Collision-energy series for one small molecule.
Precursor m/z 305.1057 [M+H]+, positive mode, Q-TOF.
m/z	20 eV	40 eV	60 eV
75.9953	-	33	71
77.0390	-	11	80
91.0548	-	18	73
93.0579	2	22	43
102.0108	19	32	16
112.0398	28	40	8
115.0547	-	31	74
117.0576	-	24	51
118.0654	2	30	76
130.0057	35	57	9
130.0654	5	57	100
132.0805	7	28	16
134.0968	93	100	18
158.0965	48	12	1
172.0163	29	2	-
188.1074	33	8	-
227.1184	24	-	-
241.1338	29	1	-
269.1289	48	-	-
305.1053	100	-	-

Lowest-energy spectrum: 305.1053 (C16H18ClN2O2+) on top. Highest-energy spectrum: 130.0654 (C9H8N+) on top.
{"formula": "C16H17ClN2O2", "smiles": "C=CCN(C(=O)CCc1c(C)noc1Cl)c1ccccc1", "name": "3-(5-chloro-3-methyl-1,2-oxazol-4-yl)-N-phenyl-N-(prop-2-en-1-yl)propanamide"}
